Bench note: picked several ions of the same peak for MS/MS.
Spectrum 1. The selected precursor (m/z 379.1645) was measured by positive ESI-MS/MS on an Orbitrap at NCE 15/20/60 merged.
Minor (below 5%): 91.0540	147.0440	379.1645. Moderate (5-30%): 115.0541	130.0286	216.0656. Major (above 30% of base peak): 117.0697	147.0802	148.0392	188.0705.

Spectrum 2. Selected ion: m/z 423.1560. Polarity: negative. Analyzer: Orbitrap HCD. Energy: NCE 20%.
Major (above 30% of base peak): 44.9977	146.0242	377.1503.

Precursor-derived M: 378.1572 from 379.1645 as [M+H]+; 378.1578 from 423.1560 as [M+HCOO]-.
Determine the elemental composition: C22H22N2O4. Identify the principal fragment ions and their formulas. from the [M+H]+ precursor, 188.0705 C11H10NO2+; 148.0392 C8H6NO2+; 147.0802 C10H11O+; 130.0286 C8H4NO+; 117.0697 C9H9+. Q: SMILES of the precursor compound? CC(C)(C(=O)NCc1cccc2c1CCOC2)N1C(=O)c2ccccc2C1=O.
